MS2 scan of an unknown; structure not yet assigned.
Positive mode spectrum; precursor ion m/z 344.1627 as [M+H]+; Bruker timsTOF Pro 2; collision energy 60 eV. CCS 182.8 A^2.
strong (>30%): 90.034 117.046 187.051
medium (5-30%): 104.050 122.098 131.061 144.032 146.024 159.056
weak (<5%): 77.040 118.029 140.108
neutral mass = 343.1532
precursor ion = C18H22N3O4+
fragments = 187.051 C10H7N2O2+, 117.046 C7H5N2+, 90.034 C6H4N+
diagnostic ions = 77.040 = phenyl
formula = C18H21N3O4
rdbe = 10
groups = carboxylic acid, amide, benzene ring, piperidine
smiles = Cc1nc(-c2cccc(C(=O)N3CCCCC3CCC(=O)O)c2)no1
